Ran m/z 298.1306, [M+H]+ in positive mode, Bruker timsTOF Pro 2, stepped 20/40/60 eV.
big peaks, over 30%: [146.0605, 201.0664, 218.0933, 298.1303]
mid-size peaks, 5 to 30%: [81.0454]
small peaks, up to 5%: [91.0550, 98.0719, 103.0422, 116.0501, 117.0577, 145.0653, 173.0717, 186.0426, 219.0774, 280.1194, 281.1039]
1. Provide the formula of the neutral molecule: C15H15N5O2
2. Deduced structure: COc1ccc(-c2cc(C(=O)NCc3ncc[nH]3)[nH]n2)cc1
